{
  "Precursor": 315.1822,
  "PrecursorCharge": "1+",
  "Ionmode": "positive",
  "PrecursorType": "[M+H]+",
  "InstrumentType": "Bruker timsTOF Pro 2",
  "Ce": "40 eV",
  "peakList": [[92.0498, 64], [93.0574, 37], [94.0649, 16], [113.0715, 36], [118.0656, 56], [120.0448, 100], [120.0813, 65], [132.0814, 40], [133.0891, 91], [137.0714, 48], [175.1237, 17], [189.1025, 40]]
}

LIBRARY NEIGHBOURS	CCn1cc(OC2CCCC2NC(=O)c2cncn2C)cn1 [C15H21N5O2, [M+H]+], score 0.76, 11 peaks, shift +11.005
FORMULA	C17H22N4O2
FRAGMENTS	189.1025 C11H13N2O+, 175.1237 C11H15N2+, 137.0714 C7H9N2O+, 120.0448 C7H6NO+, 113.0715 C5H9N2O+, 94.0649 C6H8N+, 93.0574 C6H7N+, 92.0498 C6H6N+
GROUPS	amide; pyridine; pyrazole
SMILES	CCn1cc(OC2CCCC2NC(=O)c2ccncc2C)cn1
